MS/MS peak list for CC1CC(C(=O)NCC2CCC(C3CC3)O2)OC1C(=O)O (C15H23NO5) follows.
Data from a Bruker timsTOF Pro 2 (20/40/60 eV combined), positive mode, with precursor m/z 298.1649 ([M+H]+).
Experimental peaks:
[
(77.039 98)
(79.055 263)
(83.050 339)
(91.055 104)
(101.061 173)
(107.087 140)
(124.112 79)
(128.071 77)
(129.055 100)
(142.123 72)
(174.077 100)
(186.077 212)
(234.150 98)
(252.160 431)
(280.155 1000)
(298.166 980)
]
CCS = 167.8
